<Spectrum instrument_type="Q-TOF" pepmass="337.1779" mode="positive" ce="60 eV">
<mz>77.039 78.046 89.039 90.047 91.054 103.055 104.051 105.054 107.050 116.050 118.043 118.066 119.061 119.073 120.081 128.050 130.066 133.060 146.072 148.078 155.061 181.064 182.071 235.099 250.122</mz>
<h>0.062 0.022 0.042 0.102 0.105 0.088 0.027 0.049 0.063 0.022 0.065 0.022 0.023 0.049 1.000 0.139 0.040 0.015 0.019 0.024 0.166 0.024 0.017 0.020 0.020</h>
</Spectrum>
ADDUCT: [M+H]+
FORMULA: C18H20N6O
SMILES: CNC(=O)c1ccc(CNc2cncc(-n3nc(C)cc3C)n2)cc1
NAME: 4-({[6-(3,5-dimethyl-1H-pyrazol-1-yl)pyrazin-2-yl]amino}methyl)-N-methylbenzamide
